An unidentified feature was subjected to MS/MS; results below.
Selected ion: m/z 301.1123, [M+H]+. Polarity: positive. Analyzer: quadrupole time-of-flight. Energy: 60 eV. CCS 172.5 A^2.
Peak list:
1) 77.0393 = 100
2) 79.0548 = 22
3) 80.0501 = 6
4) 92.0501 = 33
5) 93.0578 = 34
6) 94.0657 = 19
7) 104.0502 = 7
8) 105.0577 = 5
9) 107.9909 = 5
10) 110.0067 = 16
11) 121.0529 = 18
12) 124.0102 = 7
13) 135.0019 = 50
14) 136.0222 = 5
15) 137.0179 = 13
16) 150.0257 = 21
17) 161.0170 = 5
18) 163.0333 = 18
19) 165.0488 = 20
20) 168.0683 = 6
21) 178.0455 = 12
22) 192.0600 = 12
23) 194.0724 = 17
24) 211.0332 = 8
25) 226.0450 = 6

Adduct [M+H]+ -> M = 301.1123 - 1.0073 = 300.1050 Da
Candidate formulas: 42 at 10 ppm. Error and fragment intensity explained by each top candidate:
C15H16N4OS +1.8 ppm, 100%
C12H17FN4O2S -2.0 ppm, 93%
C13H21N2O2PS -3.7 ppm, 97%
C14H21ClN2OS -4.3 ppm, 96%
C8H13FN10S +6.9 ppm, 96%
Best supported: C15H16N4OS, mass error +1.8 ppm, RDBE 10.
Product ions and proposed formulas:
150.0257 C7H6N2S+, loss of C8H11N2O
135.0019 C6H3N2S+, loss of C9H14N2O
93.0578 C6H7N+, loss of C9H10N3OS
92.0501 C6H6N+, loss of C9H11N3OS
77.0393 C6H5+, loss of C9H12N4OS
These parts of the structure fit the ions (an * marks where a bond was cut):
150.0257 *Cc1nc(*)c2ccsc2n1
135.0019 *c1nc(*)c2ccsc2n1
Confirmed: C(O)c1cccc(CNc2nc(CC)nc3sccc23)n1 (C15H16N4OS).
